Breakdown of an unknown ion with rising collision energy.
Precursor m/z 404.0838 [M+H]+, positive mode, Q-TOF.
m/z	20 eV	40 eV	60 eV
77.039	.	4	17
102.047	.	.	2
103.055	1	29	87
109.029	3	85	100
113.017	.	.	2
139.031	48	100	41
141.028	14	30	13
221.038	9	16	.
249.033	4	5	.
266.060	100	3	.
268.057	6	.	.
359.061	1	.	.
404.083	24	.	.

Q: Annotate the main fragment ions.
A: 221.038 C10H9N2O2S+; 139.031 C8H8Cl+; 109.029 C6H5O2+; 103.055 C8H7+; 77.039 C6H5+
Q: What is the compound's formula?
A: C19H18ClN3O3S
Q: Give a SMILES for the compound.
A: Cc1occc1C(=O)Nc1nc(CC(=O)NC(C)c2ccc(Cl)cc2)cs1
Q: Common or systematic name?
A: N-[4-({[1-(4-chlorophenyl)ethyl]carbamoyl}methyl)-1,3-thiazol-2-yl]-2-methylfuran-3-carboxamide
